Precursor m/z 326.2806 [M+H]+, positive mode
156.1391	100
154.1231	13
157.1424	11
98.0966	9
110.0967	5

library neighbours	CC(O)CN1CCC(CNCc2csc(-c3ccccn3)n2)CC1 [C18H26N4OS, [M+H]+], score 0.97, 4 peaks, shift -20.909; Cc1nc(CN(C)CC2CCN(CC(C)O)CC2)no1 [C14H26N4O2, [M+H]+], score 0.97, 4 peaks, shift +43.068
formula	C18H35N3O2
precursor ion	C18H36N3O2+
fragments	156.1391 C9H18NO+; 154.1231 C9H16NO+; 110.0967 C7H12N+; 98.0966 C6H12N+
groups	amide, alcohol, secondary amine, tertiary amine, piperidine
smiles	CCC1CCCCN1C(=O)CNCC1CCN(CC(C)O)CC1
instrument	Bruker timsTOF Pro 2
collision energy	40 eV
ccs	179.2
